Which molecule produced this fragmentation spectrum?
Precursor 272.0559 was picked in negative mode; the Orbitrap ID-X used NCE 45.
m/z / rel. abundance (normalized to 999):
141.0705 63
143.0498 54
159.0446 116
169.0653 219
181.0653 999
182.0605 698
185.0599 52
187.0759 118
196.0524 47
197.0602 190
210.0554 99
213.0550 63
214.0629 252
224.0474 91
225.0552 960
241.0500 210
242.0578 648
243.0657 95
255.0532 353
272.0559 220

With [M-H]- as the ion type, we get M = 272.0559 + 1.0073 = 273.0632.
Candidate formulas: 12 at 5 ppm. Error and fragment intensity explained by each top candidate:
C12H13F2NO2S -1.2 ppm, 60%
C7H14ClF2N5S +1.9 ppm, 38%
C14H11NO5 -2.0 ppm, 96%
C6H13ClFN5O4 -3.1 ppm, 95%
The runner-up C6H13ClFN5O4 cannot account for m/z 185.0599, which C14H11NO5 explains as C12H9O2-.
Top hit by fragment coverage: C14H11NO5 [-2.0 ppm, RDBE 10]
Reading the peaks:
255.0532 C14H9NO4-, loss of HO
242.0578 C14H10O4-, loss of nitric oxide (NO)
225.0552 C14H9O3-, loss of HNO2
214.0629 C13H10O3-, loss of CNO2
181.0653 C13H9O-, loss of CHNO4
Explained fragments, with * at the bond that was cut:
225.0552 *c1cc(C(=O)c2ccc(C)cc2)cc(O)c1O
214.0629 *c1ccc(C(=O)c2cc(*)c(O)c(O)c2)cc1
Answer: Tolcapone; C14H11NO5; Cc1ccc(C(=O)c2cc(O)c(O)c([N+](=O)[O-])c2)cc1
